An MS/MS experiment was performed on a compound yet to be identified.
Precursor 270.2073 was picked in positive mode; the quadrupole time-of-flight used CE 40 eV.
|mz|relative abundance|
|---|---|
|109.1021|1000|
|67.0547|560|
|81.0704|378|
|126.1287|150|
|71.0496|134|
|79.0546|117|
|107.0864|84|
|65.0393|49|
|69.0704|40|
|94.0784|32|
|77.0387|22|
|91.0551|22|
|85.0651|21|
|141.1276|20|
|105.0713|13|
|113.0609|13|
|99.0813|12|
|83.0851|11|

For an [M+H]+ ion, the uncharged species has mass 270.2073 - 1.0073 = 269.2000 Da.
3 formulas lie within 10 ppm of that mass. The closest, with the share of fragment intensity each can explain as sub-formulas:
C15H27NO3 +3.5 ppm, 97%
C13H24FN5 -5.8 ppm, 92%
C8H24FN7O2 +9.2 ppm, 2%
The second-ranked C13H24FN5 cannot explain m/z 113.0609, whereas C15H27NO3 assigns it as C6H9O2+.
Assigned: C15H27NO3; ppm error +3.5; rings + double bonds 3.
How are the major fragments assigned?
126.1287 C8H16N+, loss of C7H12O3
109.1021 C8H13+, loss of C7H15NO3
107.0864 C8H11+, loss of C7H17NO3
81.0704 C6H9+, loss of C9H19NO3
79.0546 C6H7+, loss of C9H21NO3
71.0496 C4H7O+, loss of C11H21NO2
69.0704 C5H9+, loss of C10H19NO3
67.0547 C5H7+, loss of C10H21NO3
65.0393 C5H5+, loss of C10H23NO3
Parts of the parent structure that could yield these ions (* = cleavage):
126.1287 *NC1C(C)(C)C(*)C1(C)C
109.1021 *C1C(C)(C)C(*)C1(C)C
107.0864 *C1C(C)(C)C(*)C1(C)C
71.0496 *C1CCCO1
Identified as N-(3-methoxy-2,2,4,4-tetramethylcyclobutyl)-2-(oxolan-2-yl)acetamide (C15H27NO3); SMILES: COC1C(C)(C)C(NC(=O)CC2CCCO2)C1(C)C
